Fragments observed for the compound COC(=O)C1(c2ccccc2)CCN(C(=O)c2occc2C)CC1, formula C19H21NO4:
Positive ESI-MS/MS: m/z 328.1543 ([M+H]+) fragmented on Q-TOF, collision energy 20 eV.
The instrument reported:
{"peaks": {"109.029": [13, "C6H5O2+"], "138.056": [8, "C7H8NO2+"], "218.118": [2, "C13H16NO2+"], "268.134": [100, "C17H18NO2+"], "328.154": [38, "C19H22NO4+"]}}
CCS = 178.3
